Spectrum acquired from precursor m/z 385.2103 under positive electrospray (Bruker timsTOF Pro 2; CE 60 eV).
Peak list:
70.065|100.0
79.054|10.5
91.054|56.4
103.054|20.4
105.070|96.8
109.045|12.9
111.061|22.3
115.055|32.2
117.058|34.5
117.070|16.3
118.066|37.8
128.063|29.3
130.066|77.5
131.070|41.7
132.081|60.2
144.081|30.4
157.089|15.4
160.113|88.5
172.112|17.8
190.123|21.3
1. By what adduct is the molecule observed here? [M+H]+
2. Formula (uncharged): C20H27F3N2O2
3. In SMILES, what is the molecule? CC1CN(CC(=O)NC2CCC(C(F)(F)F)CC2)CC(c2ccccc2)O1
